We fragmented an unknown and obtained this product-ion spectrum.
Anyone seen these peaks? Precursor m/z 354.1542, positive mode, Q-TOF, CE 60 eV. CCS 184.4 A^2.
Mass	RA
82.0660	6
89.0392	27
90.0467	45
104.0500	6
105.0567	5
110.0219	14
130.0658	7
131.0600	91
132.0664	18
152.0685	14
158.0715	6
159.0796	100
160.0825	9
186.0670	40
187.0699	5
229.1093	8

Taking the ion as [M+H]+, the neutral mass is 354.1542 - 1.0073 = 353.1469 Da.
Formula: C16H18F3N5O, +1.6 ppm, RDBE 9 (one of 57 candidates at 10 ppm).
Going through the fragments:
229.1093 C12H13N4O+, loss of C4H6F3N
186.0670 C10H8N3O+, loss of C6H11F3N2
159.0796 C11H11O+, loss of C5H8F3N5
158.0715 C9H8N3+, loss of C7H11F3N2O
152.0685 C6H9F3N+, loss of C10H10N4O
110.0219 C3H3F3N+, loss of C13H16N4O
104.0500 C7H6N+, loss of C9H13F3N4O
82.0660 C5H8N+, loss of C11H11F3N4O
Fragment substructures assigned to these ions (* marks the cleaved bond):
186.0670 *C(=O)Cc1ccc(-n2cnnc2)cc1
158.0715 *Cc1ccc(-n2cnnc2)cc1
152.0685 *C1CCN(CC(F)(F)F)C1
82.0660 *CN1CCC(*)C1
Structure: O=C(Cc1ccc(-n2cnnc2)cc1)NC1CCN(CC(F)(F)F)C1 (C16H18F3N5O).
